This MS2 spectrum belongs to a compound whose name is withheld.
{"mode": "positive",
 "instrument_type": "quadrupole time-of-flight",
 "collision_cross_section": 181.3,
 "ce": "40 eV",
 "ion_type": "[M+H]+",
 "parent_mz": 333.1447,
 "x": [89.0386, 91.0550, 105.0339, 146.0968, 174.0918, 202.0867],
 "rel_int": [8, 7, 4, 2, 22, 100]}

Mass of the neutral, [M+H]+ basis: 333.1447 - 1.0073 = 332.1374 Da
Elemental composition C17H20N2O5 (+0.6 ppm, RDBE 9), picked from 62 formulas within 10 ppm.
Main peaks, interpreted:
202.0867 C12H12NO2+, loss of C5H9NO3
174.0918 C11H12NO+, loss of C6H9NO4
105.0339 C7H5O+, loss of C10H16N2O4; benzoyl
91.0550 C7H7+, loss of C10H14N2O5; benzyl/tropylium
89.0386 C7H5+, loss of C10H16N2O5
Note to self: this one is O=C(O)C1COCCN1C(=O)c1ccc(CN2CCCC2=O)cc1, C17H20N2O5.
